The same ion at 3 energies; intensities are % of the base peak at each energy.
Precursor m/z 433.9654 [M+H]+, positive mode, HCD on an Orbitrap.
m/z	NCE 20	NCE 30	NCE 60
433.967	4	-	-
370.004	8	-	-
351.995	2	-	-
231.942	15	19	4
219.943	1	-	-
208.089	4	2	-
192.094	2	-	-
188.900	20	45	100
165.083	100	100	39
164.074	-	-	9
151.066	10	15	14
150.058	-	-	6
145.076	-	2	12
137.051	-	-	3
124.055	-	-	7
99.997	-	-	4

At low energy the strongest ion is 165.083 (C9H10FN2+), but at high energy 188.900 (C5H2BrOS+) outgrows it.
{"fragments": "231.942 C7H7BrNOS+; 188.900 C5H2BrOS+; 165.083 C9H10FN2+; 151.066 C8H8FN2+; 145.076 C9H9N2+", "formula": "C14H13BrFN3O3S2", "smiles": "CN1c2ccc(F)cc2N(CCNC(=O)c2cc(Br)cs2)S1(=O)=O"}
